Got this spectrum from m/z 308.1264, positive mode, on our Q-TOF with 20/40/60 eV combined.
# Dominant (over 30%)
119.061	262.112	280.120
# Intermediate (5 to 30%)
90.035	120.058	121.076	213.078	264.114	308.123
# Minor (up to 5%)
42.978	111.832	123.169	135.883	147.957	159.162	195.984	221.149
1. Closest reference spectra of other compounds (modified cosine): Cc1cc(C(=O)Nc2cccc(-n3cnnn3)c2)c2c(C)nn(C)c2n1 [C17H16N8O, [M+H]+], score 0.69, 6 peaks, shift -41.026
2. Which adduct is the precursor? [M+H]+
3. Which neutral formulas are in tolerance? C12H22NO6P (+2.1 ppm), C15H13N7O (+3.1 ppm), C12H17N7OS (-7.8 ppm); 39 CHNOPSFCl formulas within 10 ppm
4. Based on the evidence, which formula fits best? C15H13N7O
5. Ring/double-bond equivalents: 13
6. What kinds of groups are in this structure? amide; benzene ring; pyrimidine
7. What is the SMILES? O=C(Nc1cccc(-c2nnn[nH]2)c1)c1ccnc(C2CC2)n1
